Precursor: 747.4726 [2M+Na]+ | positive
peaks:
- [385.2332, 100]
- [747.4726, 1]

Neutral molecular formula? C18H30N6O2. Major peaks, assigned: 385.2332 C18H30N6NaO2+. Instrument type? Bruker timsTOF Pro 2. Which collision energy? 20 eV. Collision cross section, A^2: 271.4.
